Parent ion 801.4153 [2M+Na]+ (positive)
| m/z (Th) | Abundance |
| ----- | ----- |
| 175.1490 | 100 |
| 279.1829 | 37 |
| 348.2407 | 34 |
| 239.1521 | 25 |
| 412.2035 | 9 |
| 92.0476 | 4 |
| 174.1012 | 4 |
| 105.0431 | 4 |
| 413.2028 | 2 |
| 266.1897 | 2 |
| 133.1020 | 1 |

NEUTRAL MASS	389.2137
FORMULA	C21H31N3O2S
RDBE	8
GROUPS	sulfone, benzene ring
SMILES	Cc1cc(C(C)(C)C)cc(C)c1CS(=O)(=O)c1nnc(C(C)C)n1C1CC1
INSTRUMENT	Bruker timsTOF Pro 2
COLLISION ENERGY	60 eV
CCS	285.0
